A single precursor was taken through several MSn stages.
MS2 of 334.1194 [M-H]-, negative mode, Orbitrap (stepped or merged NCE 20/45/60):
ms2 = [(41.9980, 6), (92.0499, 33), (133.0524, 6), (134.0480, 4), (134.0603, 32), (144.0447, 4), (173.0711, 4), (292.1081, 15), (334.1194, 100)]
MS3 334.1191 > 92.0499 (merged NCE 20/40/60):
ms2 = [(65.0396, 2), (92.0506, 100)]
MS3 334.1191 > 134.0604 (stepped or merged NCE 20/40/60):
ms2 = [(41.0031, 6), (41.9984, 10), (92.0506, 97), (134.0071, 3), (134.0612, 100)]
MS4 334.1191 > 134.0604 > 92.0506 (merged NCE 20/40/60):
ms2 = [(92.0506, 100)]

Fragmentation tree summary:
C19H16N3O3- -(C13H10N2O3)-> C6H6N-
C19H16N3O3- -(C11H8N2O2)-> C8H8NO- -(C2H2O)-> C6H6N-
- Which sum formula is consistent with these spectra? C19H17N3O3
- 2D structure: c1coc(-c2cncc(CNC(=O)c3ccc(NC(C)=O)cc3)c2)c1
